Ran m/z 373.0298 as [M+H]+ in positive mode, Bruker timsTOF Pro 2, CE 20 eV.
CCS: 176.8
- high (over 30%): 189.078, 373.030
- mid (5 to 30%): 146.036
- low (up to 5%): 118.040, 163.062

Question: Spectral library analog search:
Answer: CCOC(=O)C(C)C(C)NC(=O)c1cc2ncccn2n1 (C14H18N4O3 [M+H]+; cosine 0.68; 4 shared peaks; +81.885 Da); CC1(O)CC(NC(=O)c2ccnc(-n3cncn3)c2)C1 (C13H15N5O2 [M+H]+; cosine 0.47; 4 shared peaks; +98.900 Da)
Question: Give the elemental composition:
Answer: C16H13BrN4O2
Question: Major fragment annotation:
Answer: 189.078 C9H9N4O+, 146.036 C7H4N3O+
Question: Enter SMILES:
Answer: n1c(C(=O)N2CCOc3ccc(Br)cc3C2)ccc2nc[nH]c12
